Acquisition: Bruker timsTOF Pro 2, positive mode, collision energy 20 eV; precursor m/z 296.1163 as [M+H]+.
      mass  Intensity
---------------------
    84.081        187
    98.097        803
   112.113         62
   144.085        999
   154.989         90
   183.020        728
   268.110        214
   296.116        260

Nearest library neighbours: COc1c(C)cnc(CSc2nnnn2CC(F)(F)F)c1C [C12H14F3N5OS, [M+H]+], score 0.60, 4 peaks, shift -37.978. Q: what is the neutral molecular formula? C10H16F3N5S. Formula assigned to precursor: C10H17F3N5S+. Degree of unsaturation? 4. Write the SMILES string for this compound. C(n1nnnc1SCCN1CCCCC1)C(F)(F)F. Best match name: 1-(2-{[1-(2,2,2-trifluoroethyl)-1H-1,2,3,4-tetrazol-5-yl]sulfanyl}ethyl)piperidine.
